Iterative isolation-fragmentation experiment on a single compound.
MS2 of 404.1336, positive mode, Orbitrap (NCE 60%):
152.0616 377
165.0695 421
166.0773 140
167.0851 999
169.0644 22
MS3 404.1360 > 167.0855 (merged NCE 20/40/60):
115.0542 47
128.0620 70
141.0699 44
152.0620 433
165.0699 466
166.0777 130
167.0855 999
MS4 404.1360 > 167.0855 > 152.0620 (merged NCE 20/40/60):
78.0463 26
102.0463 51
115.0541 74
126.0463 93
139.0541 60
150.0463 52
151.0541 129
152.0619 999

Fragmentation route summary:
C21H18N5O4+ -(C8H7N5O4)-> C13H11+ -(CH3)-> C12H8+
{"adduct": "[M+H]+", "formula": "C21H17N5O4", "smiles": "O=C(O)Cn1cnc2c(NC(=O)OC(c3ccccc3)c3ccccc3)ncnc21"}
